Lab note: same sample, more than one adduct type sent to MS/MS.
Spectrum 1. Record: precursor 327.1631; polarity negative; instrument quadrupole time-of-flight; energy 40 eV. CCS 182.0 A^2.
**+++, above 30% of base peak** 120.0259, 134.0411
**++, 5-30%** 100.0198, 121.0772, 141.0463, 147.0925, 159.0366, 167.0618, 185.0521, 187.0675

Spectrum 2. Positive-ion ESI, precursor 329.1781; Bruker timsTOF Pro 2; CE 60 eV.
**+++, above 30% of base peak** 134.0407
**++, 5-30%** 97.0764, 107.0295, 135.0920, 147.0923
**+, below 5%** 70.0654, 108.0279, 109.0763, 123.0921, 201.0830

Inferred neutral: 328.1704 from 327.1631 as [M-H]-; 328.1708 from 329.1781 as [M+H]+
Empirical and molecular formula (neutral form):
C18H21FN4O
For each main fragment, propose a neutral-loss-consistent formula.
from the [M+H]+ precursor, 135.0920 C8H11N2+, 134.0407 C8H5FN+, 107.0295 C7H4F+, 97.0764 C5H9N2+, 70.0654 C4H8N+
Output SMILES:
COC1CC(c2nc(C)c(C)[nH]2)N(Cc2ccc(C#N)c(F)c2)C1
Name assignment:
4-{[(2S,4R)-2-(4,5-dimethyl-1H-imidazol-2-yl)-4-methoxypyrrolidin-1-yl]methyl}-2-fluorobenzonitrile
